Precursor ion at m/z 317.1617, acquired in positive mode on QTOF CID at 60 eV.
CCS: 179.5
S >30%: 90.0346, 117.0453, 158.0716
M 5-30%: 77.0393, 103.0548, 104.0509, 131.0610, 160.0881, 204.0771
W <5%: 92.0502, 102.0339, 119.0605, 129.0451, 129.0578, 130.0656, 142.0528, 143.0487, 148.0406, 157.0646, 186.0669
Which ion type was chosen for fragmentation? [M+H]+
Mass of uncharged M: 316.1535
Predicted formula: C16H20N4O3
Major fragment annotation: 204.0771 C10H10N3O2+; 160.0881 C9H10N3+; 158.0716 C9H8N3+; 103.0548 C8H7+; 77.0393 C6H5+
Any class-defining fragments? 77.0393 = phenyl
Structure, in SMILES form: Cc1nc(-c2cccc(C(=O)OC(C)C(=O)NC(C)C)c2)n[nH]1
